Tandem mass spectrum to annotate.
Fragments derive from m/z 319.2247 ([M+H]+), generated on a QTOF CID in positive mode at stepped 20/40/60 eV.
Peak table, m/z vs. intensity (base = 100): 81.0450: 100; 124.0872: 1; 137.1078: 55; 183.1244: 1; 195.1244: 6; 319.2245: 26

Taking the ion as [M+H]+, the neutral mass is 319.2247 - 1.0073 = 318.2174 Da.
Searched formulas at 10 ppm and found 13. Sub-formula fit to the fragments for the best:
C13H27FN6O2 -1.7 ppm, 96%
C16H26N6O +1.9 ppm, 100%
C14H31N4O2P -3.3 ppm, 96%
C15H30N2O5 +6.1 ppm, 5%
C13H30N6OS -8.7 ppm, 96%
Formula C16H26N6O matches the most product ion signal (+1.9 ppm, 7 rings plus double bonds).
Explaining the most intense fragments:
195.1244 C9H15N4O+, loss of C7H12N2
137.1078 C8H13N2+, loss of C8H14N4O
81.0450 C4H5N2+, loss of C12H22N4O
Observed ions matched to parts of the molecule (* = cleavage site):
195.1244 *CN1CCOC(c2nncn2CC)C1
137.1078 *Cc1cnn(C(C)(C)C)c1
81.0450 *Cc1cnn(*)c1
Structure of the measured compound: 4-[(1-tert-butyl-1H-pyrazol-4-yl)methyl]-2-(4-ethyl-4H-1,2,4-triazol-3-yl)morpholine, C16H26N6O, CCn1cnnc1C1CN(Cc2cnn(C(C)(C)C)c2)CCO1.
